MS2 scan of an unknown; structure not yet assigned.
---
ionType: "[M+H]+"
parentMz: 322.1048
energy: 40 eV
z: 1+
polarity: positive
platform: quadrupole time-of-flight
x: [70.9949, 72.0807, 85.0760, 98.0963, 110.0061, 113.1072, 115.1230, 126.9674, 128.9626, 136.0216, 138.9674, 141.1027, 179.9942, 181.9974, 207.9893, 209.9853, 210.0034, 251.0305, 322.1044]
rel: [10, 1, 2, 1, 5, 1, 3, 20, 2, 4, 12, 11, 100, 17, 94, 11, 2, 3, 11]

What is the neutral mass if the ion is [M+H]+? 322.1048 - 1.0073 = 321.0975 Da.
Against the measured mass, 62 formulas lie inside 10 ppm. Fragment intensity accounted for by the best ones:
C11H16FN3O7 +0.9 ppm, 88%
C9H18F3N3O4S +1.6 ppm, 85%
C15H19N3OS2 +1.8 ppm, 96%
C12H17F2N3O3S +5.2 ppm, 80%
C11H16FN3O7 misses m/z 110.0061; C15H19N3OS2 gets it as C5H4NS+.
Result: C15H19N3OS2 explains the most MS/MS signal at +1.8 ppm, RDBE 8.
Explained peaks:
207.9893 C9H6NOS2+, loss of C6H14N2
181.9974 C7H6N2S2+, loss of C8H14NO
179.9942 C8H6NS2+, loss of C7H14N2O
141.1027 C7H13N2O+, loss of C8H7NS2
110.0061 C5H4NS+, loss of C10H16N2OS
Cleaved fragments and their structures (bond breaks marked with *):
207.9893 *C(=O)c1sc(-c2ccsc2)nc1C
179.9942 *c1sc(-c2ccsc2)nc1C
141.1027 *C(=O)N1CCN(C)CC1C
Final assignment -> 2,4-dimethyl-1-[4-methyl-2-(thiophen-3-yl)-1,3-thiazole-5-carbonyl]piperazine, C15H19N3OS2, c1(C)nc(-c2ccsc2)sc1C(=O)N1CCN(C)CC1C
